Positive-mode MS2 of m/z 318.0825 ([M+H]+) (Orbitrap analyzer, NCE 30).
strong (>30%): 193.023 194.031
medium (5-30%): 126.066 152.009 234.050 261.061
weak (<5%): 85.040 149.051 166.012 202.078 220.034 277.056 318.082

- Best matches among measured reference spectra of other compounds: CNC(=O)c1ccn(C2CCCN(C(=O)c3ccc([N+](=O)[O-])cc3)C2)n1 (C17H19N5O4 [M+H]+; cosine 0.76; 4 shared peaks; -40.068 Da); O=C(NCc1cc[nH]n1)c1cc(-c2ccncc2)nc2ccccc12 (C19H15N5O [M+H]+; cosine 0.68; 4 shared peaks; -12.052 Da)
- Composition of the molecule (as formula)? C14H12FN5OS
- Note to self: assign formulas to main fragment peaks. 234.050 C11H9FN3S+, 194.031 C9H7FN2S+, 193.023 C9H6FN2S+, 126.066 C5H8N3O+, 85.040 C3H5N2O+
- Identify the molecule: N-[4-(4-Fluoro-phenyl)-3H-thiazol-2-ylidene]-N'-[1-(4-methyl-furazan-3-yl)-ethylidene]-hydrazine
- Elucidated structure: CC(=NNc1nc(-c2ccc(F)cc2)cs1)c1nonc1C
